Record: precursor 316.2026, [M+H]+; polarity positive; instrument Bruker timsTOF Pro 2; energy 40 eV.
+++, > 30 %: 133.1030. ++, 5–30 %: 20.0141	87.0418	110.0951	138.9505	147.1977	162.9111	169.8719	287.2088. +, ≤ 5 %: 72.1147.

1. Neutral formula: C18H25N3O2
2. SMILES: Cc1ccccc1C(C)(C)NC(=O)CCc1nnc(C(C)C)o1
